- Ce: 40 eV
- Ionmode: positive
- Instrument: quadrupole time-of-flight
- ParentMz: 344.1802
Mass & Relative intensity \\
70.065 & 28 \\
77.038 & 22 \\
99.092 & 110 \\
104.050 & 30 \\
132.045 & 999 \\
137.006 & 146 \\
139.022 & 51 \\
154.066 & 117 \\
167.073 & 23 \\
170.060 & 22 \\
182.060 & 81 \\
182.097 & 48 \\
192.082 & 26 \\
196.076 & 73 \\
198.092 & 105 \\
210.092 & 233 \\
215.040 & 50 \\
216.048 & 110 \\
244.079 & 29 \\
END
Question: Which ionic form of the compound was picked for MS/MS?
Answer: [M+H]+
Question: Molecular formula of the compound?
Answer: C19H25N3OS
Question: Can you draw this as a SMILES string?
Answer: CCc1ccsc1C(=O)Nc1cccc(CN2CCN(C)CC2)c1
